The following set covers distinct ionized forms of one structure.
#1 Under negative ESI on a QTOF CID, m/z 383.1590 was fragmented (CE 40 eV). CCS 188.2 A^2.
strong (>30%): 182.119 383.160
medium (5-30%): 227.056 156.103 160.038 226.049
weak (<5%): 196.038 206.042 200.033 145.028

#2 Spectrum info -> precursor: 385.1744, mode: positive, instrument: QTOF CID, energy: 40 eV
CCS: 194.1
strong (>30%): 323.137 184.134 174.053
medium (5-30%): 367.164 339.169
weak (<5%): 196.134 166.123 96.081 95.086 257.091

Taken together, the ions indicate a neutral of 384.1663 from 383.1590 as [M-H]-, 384.1671 from 385.1744 as [M+H]+.
1. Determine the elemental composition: C19H23F3N2O3
2. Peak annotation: from the [M+H]+ precursor, 367.164 C19H22F3N2O2+; 339.169 C18H22F3N2O+; 323.137 C17H18F3N2O+; 184.134 C10H18NO2+; 174.053 C8H7F3N+
3. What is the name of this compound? 3-(1-{2-oxo-1-[4-(trifluoromethyl)phenyl]pyrrolidin-3-yl}piperidin-3-yl)propanoic acid
4. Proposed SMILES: OC(=O)CCC1CCCN(C2CCN(c3ccc(C(F)(F)F)cc3)C2=O)C1
